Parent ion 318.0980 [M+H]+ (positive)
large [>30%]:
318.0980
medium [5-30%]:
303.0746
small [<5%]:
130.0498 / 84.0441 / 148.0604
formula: C16H15NO6
rdbe: 10
smiles: c12ccc(O)c(OC)c1n(C)c1c(OC)c(O)cc(O)c1c2=O
name: buxifoliadine-H
instrument: Orbitrap ID-X
collision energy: 20% (normalized)
